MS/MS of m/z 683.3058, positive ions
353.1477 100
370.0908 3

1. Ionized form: [2M+Na]+
2. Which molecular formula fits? C18H22N2O4
3. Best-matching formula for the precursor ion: C36H44N4NaO8+
4. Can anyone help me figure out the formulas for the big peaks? 353.1477 C18H22N2NaO4+
5. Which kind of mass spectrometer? Bruker timsTOF Pro 2
6. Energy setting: 60 eV
7. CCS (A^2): 255.2
